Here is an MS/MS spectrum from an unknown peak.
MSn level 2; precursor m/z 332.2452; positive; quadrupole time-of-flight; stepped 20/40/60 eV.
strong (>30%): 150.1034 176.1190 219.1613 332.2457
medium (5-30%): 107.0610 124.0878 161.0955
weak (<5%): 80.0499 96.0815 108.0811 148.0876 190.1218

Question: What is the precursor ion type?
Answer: [M+H]+
Question: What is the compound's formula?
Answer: C18H29N5O
Question: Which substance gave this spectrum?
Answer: N-cyclopentyl-2-[4-(4,5-dimethylpyrimidin-2-yl)piperazin-1-yl]propanamide
Question: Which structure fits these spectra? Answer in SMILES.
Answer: Cc1cnc(N2CCN(C(C)C(=O)NC3CCCC3)CC2)nc1C
